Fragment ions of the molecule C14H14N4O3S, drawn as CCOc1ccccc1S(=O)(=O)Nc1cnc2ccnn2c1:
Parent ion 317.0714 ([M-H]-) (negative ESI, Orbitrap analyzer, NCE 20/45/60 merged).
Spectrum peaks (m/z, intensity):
mz | Intensity (%) | assignment
--- | --- | ---
92.026 | 3 | 
105.033 | 5 | 
108.021 | 17 | 
131.036 | 3 | C6H3N4-
132.044 | 6 | C6H4N4-
156.996 | 4 | C6H5O3S-
196.051 | 6 | 
197.059 | 20 | 
223.062 | 7 | 
287.024 | 4 | C12H7N4O3S-
289.040 | 12 | C12H9N4O3S-
317.071 | 100 | C14H13N4O3S-
